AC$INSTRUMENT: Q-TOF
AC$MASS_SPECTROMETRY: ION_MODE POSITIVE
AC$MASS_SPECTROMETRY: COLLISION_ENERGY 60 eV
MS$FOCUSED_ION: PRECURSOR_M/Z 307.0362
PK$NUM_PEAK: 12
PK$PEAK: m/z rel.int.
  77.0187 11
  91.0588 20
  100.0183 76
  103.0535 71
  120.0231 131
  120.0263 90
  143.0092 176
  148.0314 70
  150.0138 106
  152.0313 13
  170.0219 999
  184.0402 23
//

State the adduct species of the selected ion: [M+H]+. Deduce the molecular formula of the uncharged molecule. C11H9F3N2O3S. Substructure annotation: amide, nitrile, benzene ring, trifluoromethyl. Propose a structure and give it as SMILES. CNC(=O)CS(=O)(=O)c1ccc(C#N)c(C(F)(F)F)c1.
